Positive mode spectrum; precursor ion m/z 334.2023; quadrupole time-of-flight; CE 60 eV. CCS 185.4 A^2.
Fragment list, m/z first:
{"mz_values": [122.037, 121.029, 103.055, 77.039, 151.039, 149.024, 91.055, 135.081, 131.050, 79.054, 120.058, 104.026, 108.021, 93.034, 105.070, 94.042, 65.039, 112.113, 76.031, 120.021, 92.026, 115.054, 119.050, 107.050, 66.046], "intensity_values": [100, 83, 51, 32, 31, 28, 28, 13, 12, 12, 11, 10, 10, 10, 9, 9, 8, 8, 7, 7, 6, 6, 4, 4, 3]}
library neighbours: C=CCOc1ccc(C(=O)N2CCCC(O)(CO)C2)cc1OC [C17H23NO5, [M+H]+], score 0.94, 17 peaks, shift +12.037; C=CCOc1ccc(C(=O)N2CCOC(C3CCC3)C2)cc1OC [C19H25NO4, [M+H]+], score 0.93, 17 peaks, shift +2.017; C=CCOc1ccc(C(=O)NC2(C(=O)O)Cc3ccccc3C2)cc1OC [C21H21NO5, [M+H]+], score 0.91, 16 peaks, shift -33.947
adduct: [M+H]+
formula: C19H27NO4
diagnostic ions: 77.039 = phenyl
groups: amide, methoxy, benzene ring
smiles: C=CCOc1ccc(C(=O)N2CCCC(COC)CC2)cc1OC
name: 1-[3-methoxy-4-(prop-2-en-1-yloxy)benzoyl]-4-(methoxymethyl)azepane
